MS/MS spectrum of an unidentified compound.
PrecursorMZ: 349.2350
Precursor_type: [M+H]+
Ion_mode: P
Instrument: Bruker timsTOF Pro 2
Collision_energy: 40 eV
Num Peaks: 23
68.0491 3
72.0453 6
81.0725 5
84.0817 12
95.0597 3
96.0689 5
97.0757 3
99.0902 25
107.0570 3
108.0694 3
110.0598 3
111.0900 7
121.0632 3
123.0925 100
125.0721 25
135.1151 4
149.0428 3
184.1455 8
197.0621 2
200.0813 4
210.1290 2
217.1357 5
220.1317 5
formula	C17H28N6O2
groups	amide; tertiary amine; urea; piperazine; pyrazole
smiles	CCc1nn(C)cc1CNC(=O)N1CCN(CC(=O)NC2CC2)CC1
